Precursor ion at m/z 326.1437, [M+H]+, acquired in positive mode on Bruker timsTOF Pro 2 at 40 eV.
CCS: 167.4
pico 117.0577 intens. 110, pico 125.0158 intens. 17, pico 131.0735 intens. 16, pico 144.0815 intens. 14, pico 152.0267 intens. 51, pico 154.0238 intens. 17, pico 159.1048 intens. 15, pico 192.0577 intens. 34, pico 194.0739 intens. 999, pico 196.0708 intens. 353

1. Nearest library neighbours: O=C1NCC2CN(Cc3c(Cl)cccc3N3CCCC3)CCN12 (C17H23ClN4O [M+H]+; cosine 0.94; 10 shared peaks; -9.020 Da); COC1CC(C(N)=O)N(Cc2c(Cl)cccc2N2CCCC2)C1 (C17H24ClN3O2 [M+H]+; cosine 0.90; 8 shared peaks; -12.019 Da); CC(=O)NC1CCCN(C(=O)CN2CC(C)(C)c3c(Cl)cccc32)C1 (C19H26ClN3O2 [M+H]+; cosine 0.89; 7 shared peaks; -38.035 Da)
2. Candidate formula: C16H21ClFN3O
3. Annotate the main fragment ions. 192.0577 C11H11ClN+, 152.0267 C8H7ClN+, 117.0577 C8H7N+
4. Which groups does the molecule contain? amide; tertiary amine; aniline nitrogen; benzene ring; pyrrolidine; aryl chloride
5. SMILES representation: NC(=O)C1CC(F)CN1Cc1c(Cl)cccc1N1CCCC1
